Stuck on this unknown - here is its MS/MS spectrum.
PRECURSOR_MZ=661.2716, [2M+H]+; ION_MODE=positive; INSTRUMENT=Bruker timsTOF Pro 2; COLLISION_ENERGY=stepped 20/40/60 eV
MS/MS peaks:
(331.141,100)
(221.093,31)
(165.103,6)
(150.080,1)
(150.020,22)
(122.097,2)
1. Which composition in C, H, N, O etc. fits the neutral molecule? C16H18N4O4
2. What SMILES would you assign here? c1(C2CC2)noc(C(NC(=O)c2cncc(C(=O)O)c2)C(C)C)n1
